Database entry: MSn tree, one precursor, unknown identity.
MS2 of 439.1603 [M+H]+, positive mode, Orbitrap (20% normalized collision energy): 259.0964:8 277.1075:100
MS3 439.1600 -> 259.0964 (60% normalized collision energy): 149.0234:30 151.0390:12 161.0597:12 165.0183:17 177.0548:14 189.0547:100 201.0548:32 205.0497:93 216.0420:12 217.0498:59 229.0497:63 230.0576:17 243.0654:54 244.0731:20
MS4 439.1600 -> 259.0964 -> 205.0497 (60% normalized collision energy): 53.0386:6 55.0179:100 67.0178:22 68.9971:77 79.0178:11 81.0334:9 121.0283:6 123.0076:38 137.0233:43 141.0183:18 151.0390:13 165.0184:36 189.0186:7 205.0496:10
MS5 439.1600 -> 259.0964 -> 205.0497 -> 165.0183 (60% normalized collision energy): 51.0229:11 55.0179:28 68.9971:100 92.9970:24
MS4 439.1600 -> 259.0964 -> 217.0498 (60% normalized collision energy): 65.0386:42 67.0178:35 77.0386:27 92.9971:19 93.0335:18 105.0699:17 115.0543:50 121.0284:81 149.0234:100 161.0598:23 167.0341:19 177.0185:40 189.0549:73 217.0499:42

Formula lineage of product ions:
C21H27O10+ -(C6H12O6)-> C15H15O4+ -(C4H6)-> C11H9O4+ -(C3H4)-> C8H5O4+
C21H27O10+ -(C6H12O6)-> C15H15O4+ -(C3H6)-> C12H9O4+
What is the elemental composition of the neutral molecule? C21H26O10
Superclass/class: 1-benzopyrans
Annotation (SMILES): Cc1cc(=O)c2c(O)c3c(cc2o1)OC(C(C)(C)OC1OC(CO)C(O)C(O)C1O)C3
Identity: Monnieriside g
Organisms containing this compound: Cnidium monnieri
